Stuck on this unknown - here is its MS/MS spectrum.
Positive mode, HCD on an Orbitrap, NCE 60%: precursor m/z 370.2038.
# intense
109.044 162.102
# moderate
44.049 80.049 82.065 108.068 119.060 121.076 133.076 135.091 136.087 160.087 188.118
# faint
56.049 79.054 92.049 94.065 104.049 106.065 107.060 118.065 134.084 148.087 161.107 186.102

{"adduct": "[M+H]+", "formula": "C20H24FN5O", "smiles": "O=C(CN1CCN(c2ccc(C3CC3)nn2)CC1)NCc1ccc(F)cc1"}
